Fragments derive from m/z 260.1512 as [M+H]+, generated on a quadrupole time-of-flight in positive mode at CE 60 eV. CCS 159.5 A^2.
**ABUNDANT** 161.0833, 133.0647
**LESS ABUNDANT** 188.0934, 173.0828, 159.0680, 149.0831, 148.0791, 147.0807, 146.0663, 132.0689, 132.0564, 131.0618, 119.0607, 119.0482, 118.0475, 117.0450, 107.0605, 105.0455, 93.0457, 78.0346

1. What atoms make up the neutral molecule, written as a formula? C13H17N5O
2. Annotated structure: Cn1ncc2c(N3CC(=O)N(C)C(C)C3)ccnc21
